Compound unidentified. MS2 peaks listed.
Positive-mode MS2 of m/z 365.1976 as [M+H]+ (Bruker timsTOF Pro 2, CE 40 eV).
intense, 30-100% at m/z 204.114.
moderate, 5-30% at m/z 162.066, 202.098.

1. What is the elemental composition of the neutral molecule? C21H24N4O2
2. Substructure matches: urea, benzene ring, pyridine, pyrrolidine, furan
3. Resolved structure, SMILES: CN(Cc1cc2ccccc2o1)C(=O)NCc1ccnc(N2CCCC2)c1
